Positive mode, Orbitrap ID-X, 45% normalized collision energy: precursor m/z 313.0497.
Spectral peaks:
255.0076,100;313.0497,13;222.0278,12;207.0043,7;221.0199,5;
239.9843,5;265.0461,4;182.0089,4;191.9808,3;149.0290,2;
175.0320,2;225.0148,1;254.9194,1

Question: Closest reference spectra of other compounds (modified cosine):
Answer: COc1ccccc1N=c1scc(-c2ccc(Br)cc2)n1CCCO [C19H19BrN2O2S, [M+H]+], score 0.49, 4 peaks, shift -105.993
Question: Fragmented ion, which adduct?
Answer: [M+H]+
Question: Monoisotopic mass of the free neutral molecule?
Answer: 312.0425
Question: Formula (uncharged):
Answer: C13H16N2OS3
Question: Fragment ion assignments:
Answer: 255.0076 C10H11N2S3+; 222.0278 C10H10N2S2+; 207.0043 C9H7N2S2+
Question: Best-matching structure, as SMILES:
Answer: CSc1nc(SC)c2c3c(sc2n1)COC(C)(C)C3
Question: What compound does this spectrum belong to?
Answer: 6,6-dimethyl-2,4-bis(methylsulfanyl)-5,8-dihydro-6H-pyrano[4',3':4,5]thieno[2,3-d]pyrimidine
